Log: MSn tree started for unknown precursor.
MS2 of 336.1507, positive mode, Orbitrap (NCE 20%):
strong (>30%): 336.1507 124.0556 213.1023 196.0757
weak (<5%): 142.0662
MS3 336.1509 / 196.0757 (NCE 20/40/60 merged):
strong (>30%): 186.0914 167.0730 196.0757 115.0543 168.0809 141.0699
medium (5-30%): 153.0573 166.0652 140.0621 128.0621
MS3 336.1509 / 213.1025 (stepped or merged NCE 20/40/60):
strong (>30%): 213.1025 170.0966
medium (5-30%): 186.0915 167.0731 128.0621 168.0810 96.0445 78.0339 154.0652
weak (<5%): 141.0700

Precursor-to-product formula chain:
C20H19FN3O+, minus C7H9FN2 gives C13H10NO+
C20H19FN3O+, minus C7H6FN gives C13H13N2O+
adduct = [M+H]+
formula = C20H18FN3O
smiles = Cc1cccc(-c2cncc(C(=O)NC(C)c3ncccc3F)c2)c1
